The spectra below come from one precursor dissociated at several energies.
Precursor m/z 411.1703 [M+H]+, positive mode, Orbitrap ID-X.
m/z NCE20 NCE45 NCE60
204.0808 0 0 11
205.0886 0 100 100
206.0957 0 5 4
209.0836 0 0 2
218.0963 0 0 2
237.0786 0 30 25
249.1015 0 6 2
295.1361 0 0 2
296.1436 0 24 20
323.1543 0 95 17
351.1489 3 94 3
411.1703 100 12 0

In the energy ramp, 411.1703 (C26H23N2O3+) starts as the base peak and 205.0886 (C15H11N+) ends as it.
{"fragments": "351.1489 C24H19N2O+; 323.1543 C23H19N2+; 205.0886 C15H11N+; 204.0808 C15H10N+", "formula": "C26H22N2O3", "smiles": "COC(=O)C(Cc1ccccc1)NC(=O)c1cc(-c2ccccc2)nc2ccccc12"}
